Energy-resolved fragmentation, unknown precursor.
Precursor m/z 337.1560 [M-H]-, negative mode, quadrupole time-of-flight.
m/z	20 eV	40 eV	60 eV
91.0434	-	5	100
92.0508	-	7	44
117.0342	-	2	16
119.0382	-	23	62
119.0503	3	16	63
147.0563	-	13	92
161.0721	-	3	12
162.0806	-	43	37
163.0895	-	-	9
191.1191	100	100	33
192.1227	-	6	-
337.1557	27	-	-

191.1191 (C11H15N2O-) rules the low-energy spectrum, and 91.0434 (C6H5N-) rules the high-energy one.
Formula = C20H22N2O3
Smiles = CCN(CC)C(=O)c1ccc(NC(=O)C2Cc3ccccc3O2)cc1
Name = N-[4-(diethylcarbamoyl)phenyl]-2,3-dihydro-1-benzofuran-2-carboxamide
